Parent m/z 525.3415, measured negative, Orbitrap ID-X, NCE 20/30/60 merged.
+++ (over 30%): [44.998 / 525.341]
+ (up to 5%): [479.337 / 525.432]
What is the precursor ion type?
[M+HCOO]-
Elemental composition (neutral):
C28H48O6
Annotate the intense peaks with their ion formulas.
479.337 C28H47O6-; 44.998 CHO2-
What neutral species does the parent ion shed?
CH2O2 (formic acid from the adduct) to 479.337
Pathway/superclass/class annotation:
Terpenoids / Steroids / Ergostane steroids
Structure, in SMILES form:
CC(C)C(C)C(O)C(O)C(C)C1CCC2C3COC(=O)C4CC(O)C(O)CC4(C)C3CCC12C
Source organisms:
Vicia faba, Catharanthus roseus, Arabidopsis thaliana, among others
